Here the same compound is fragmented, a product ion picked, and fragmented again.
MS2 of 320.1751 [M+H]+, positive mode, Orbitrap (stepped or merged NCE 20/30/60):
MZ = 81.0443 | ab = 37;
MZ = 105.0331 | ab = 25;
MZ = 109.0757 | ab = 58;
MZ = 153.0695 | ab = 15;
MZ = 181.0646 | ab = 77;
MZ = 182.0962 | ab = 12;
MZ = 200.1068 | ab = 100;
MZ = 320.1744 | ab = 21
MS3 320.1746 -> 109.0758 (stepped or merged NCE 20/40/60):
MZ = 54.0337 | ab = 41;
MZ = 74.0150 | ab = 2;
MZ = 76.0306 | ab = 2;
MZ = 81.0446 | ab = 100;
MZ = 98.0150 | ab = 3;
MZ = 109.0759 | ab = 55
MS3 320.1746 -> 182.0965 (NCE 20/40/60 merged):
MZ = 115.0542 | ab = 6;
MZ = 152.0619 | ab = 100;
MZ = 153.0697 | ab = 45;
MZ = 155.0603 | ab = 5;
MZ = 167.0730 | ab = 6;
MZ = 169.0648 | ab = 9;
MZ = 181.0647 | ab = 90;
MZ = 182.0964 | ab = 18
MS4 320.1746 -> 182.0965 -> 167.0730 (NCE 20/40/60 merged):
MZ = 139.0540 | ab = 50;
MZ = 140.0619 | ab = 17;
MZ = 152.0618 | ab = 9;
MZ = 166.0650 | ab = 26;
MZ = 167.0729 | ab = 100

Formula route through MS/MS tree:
C20H22N3O+ -(C14H13NO)-> C6H9N2+
C20H22N3O+ -(C7H10N2O)-> C13H12N+ -(CH3)-> C12H9N+
formula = C20H21N3O
smiles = CCn1cc(CN(C)C(=O)c2ccc(-c3ccccc3)cc2)cn1
name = N-[(1-ethyl-1H-pyrazol-4-yl)methyl]-N-methylbiphenyl-4-carboxamide
